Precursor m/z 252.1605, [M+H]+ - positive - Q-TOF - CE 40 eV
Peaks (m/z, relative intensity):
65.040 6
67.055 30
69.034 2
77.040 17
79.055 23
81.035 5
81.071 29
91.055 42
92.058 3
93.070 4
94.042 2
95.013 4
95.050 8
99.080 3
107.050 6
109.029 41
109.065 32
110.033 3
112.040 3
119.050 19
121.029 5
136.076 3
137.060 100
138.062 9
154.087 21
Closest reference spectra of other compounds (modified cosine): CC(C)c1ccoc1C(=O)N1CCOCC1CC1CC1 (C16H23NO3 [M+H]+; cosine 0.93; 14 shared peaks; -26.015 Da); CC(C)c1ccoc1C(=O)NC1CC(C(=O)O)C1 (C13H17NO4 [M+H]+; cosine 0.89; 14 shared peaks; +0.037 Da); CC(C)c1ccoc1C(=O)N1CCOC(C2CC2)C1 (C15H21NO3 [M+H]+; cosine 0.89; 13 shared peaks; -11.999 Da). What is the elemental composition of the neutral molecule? C14H21NO3. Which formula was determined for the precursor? C14H22NO3+. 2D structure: C1CC1C(COC)NC(=O)c1occc1C(C)C. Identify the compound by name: N-(1-cyclopropyl-2-methoxyethyl)-3-(propan-2-yl)furan-2-carboxamide.
